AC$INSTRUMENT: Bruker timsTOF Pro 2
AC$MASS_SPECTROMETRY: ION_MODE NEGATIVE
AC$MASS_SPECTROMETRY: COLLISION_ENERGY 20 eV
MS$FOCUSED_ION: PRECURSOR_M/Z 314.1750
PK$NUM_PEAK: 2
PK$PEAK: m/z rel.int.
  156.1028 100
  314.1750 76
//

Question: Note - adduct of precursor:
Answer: [M-H]-
Question: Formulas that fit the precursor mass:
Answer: C19H25NO3 (-3.7 ppm), C11H27ClFN5O2 (-4.6 ppm), C15H29N3S2 (+6.3 ppm), C20H23F2N (+7.7 ppm); 21 CHNOPSFCl formulas within 10 ppm
Question: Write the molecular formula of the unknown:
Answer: C19H25NO3
Question: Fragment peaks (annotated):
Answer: 156.1028 C8H14NO2-
Question: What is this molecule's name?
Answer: 3-{1-[2-(2,3-dihydro-1H-inden-5-yl)acetyl]piperidin-3-yl}propanoic acid
Question: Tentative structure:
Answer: O=C(O)CCC1CCCN(C(=O)Cc2ccc3c(c2)CCC3)C1
